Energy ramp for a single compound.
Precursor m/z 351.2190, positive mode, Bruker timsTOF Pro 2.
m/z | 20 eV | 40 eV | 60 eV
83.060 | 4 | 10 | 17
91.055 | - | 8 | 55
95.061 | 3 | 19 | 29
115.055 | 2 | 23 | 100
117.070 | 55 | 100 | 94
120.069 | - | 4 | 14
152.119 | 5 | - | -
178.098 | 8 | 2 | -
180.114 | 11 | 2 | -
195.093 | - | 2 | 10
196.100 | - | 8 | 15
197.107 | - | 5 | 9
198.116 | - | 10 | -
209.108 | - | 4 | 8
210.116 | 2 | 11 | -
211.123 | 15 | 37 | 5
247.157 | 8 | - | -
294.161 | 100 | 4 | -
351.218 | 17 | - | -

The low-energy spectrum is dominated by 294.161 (C18H20N3O+), the high-energy spectrum by 115.055 (C9H7+).
1. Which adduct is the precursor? [M+H]+
2. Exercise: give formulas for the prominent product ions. 294.161 C18H20N3O+, 211.123 C14H15N2+, 210.116 C14H14N2+, 196.100 C13H12N2+, 180.114 C9H14N3O+, 120.069 C7H8N2+, 117.070 C9H9+, 115.055 C9H7+
3. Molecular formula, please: C21H26N4O
4. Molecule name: (5R,6R)-1-cyclopropyl-6-(1-methyl-1H-imidazol-2-yl)-5-[(3-phenylprop-2-en-1-yl)amino]piperidin-2-one
5. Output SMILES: Cn1ccnc1C1C(NCC=Cc2ccccc2)CCC(=O)N1C1CC1
